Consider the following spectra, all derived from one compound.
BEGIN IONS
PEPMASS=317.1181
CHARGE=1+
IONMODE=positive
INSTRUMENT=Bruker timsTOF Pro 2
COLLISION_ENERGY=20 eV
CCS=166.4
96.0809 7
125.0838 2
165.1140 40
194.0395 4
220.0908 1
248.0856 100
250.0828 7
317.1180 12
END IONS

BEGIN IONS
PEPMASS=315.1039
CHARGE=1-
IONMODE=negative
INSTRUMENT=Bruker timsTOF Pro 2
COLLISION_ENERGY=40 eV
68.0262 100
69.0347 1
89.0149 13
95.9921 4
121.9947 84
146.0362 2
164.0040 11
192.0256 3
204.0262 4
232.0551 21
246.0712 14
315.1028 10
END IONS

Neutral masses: 316.1108 from 317.1181 as [M+H]+, 316.1112 from 315.1039 as [M-H]-.
{"formula": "C14H16N6OS", "fragments": "from the [M+H]+ precursor, 248.0856 C12H14N3OS+, 194.0395 C8H8N3OS+, 165.1140 C8H13N4+, 96.0809 C6H10N+", "smiles": "N#Cc1ccsc1NC(=O)CN1CCCC1Cn1cncn1"}
